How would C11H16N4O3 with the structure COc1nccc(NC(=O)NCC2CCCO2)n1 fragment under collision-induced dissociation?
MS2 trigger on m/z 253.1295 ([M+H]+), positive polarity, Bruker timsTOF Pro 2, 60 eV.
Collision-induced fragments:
81.0455:6[C4H5N2+] 82.0294:8[C4H4NO+] 83.0609:4[C4H7N2+] 94.0412:25[C4H4N3+] 95.0251:36[C4H3N2O+] 108.0571:5[C5H6N3+] 109.0403:100[C5H5N2O+] 126.0668:34[C5H8N3O+]
